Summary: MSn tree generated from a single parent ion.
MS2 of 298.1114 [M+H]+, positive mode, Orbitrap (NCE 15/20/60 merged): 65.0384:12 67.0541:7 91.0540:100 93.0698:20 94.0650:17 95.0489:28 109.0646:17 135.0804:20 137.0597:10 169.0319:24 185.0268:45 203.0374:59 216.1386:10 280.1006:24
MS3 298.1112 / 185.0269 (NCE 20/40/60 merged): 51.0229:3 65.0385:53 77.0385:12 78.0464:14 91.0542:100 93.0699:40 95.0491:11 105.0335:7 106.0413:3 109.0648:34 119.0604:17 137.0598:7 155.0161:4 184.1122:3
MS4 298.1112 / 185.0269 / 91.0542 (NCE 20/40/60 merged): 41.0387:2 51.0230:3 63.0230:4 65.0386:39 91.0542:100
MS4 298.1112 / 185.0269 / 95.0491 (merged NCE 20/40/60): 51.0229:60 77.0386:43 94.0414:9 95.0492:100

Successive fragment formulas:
C14H20NO4S+, minus C6H11NO gives C8H9O3S+, minus CH2O3S gives C7H7+
C14H20NO4S+, minus C6H11NO gives C8H9O3S+, minus C2H2O2S gives C6H7O+
Give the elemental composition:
C14H19NO4S
Deduced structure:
COc1ccc(C)cc1S(=O)(=O)N1CC(O)(C2CC2)C1
